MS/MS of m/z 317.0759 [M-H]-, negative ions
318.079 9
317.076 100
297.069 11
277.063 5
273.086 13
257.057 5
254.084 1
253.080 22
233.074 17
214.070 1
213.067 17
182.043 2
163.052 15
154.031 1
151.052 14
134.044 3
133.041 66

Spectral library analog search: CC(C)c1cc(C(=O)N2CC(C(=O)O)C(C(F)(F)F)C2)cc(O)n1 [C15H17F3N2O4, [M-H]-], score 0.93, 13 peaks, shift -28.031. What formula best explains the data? C13H13F3N2O4. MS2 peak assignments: 297.069 C13H11F2N2O4-; 273.086 C12H12F3N2O2-; 253.080 C12H11F2N2O2-; 233.074 C12H10FN2O2-; 213.067 C12H9N2O2-; 163.052 C8H7N2O2-; 151.052 C7H7N2O2-; 133.041 C7H5N2O-. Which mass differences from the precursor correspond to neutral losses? FH (hydrogen fluoride) to 297.069, CO2 (carbon dioxide) to 273.086. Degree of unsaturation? 7. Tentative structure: C1C(C(=O)O)C(C(F)(F)F)CN1C(=O)c1c[nH]c(=O)cc1C. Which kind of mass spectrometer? Bruker timsTOF Pro 2. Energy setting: 20 eV. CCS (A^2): 164.4.
